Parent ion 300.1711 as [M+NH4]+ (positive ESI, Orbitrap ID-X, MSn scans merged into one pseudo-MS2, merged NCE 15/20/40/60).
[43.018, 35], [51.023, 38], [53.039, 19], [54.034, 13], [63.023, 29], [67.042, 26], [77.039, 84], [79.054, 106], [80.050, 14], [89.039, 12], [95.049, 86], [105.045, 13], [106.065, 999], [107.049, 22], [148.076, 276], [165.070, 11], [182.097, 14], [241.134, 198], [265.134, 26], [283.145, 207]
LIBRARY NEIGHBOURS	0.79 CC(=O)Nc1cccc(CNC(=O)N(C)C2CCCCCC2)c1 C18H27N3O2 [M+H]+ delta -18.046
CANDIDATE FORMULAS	C17H18N2O2 (+1.6 ppm), C12H21F3N2S (-1.7 ppm), C9H22N4O4S (+3.9 ppm); 14 CHNOPSFCl formulas within 5 ppm
FORMULA	C17H18N2O2
FRAGMENTS	283.145 C17H19N2O2+, 241.134 C15H17N2O+, 148.076 C9H10NO+, 106.065 C7H8N+, 79.054 C6H7+, 77.039 C6H5+, 43.018 C2H3O+
NEUTRAL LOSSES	H3N (ammonia from the adduct) to 283.145
DIAGNOSTIC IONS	77.039 = phenyl
RDBE	10
SMILES	CC(=O)Nc1ccc(Cc2ccc(NC(C)=O)cc2)cc1
NAME	4',4''-Methylenebis(acetanilide)
